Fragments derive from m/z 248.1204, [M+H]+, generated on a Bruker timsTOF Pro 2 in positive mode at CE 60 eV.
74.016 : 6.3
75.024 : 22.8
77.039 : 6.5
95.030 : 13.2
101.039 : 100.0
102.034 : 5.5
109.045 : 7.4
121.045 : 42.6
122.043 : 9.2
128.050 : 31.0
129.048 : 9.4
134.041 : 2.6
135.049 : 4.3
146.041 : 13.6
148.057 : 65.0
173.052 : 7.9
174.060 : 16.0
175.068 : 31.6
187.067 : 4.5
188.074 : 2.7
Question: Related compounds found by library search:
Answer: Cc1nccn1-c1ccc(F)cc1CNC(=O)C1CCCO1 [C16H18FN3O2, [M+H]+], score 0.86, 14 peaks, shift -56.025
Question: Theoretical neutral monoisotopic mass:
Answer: 247.1121
Question: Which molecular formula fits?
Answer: C13H14FN3O
Question: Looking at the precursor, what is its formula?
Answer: C13H15FN3O+
Question: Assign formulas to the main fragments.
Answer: 175.068 C10H8FN2+, 174.060 C10H7FN2+, 148.057 C9H7FN+, 146.041 C9H5FN+, 95.030 C6H4F+
Question: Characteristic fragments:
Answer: 109.045 = fluorobenzyl; 77.039 = phenyl
Question: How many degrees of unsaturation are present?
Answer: 8
Question: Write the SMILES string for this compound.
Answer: n1ccn(-c2ccc(F)cc2CNC(C)=O)c1C
